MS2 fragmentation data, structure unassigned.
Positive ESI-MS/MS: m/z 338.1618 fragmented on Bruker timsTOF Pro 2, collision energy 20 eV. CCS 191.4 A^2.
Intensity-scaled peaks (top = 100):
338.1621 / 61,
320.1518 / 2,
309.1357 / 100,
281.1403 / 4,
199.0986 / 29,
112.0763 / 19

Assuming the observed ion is [M+H]+, M is 338.1618 - 1.0073 = 337.1545 Da.
Of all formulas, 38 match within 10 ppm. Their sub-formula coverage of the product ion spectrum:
C15H20FN5O3 -1.5 ppm, 100%
C18H19N5O2 +1.9 ppm, 100%
C14H24FNO7 +2.5 ppm, 100%
C17H23NO6 +5.9 ppm, 100%
Both C18H19N5O2 and C17H23NO6 annotate the same product ions, yet the formula is C18H19N5O2 (+1.9 ppm, RDBE 12).
Observed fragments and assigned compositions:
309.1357 C17H17N4O2+, loss of CH3N
281.1403 C16H17N4O+, loss of C2H3NO
199.0986 C11H11N4+, loss of C7H9NO2
112.0763 C6H10NO+, loss of C12H10N4O
Each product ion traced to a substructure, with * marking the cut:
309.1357 *c1cccc(-n2nc(NC(=O)C3(C)CCC(=O)NC3)cc2C)c1
199.0986 *Nc1cc(C)n(-c2cccc(C#N)c2)n1
112.0763 *C1(C)CCC(=O)NC1
The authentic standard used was N-[1-(3-cyanophenyl)-5-methyl-1H-pyrazol-3-yl]-3-methyl-6-oxopiperidine-3-carboxamide, C18H19N5O2, SMILES Cc1cc(NC(=O)C2(C)CCC(=O)NC2)nn1-c1cccc(C#N)c1.
Chiral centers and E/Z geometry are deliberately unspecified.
